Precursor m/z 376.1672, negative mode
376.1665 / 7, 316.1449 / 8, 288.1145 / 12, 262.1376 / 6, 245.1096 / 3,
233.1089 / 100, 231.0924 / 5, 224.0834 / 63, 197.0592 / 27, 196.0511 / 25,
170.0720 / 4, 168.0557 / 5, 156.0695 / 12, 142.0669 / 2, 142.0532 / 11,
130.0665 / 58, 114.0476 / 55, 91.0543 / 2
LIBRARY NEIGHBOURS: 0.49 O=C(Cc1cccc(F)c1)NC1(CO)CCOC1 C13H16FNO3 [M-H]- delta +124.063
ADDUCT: [M-H]-
CANDIDATE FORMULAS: C22H23N3O3 (+1.4 ppm), C18H27F3NO2P (+3.5 ppm), C12H29F2N5O2S2 (+3.7 ppm); 75 CHNOPSFCl formulas within 10 ppm
FORMULA: C22H23N3O3
SMILES: O=C(O)C1(CNCc2cn(Cc3ccccc3)nc2-c2ccccc2)COC1
INSTRUMENT: Bruker timsTOF Pro 2
COLLISION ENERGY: 40 eV
CCS: 196.5
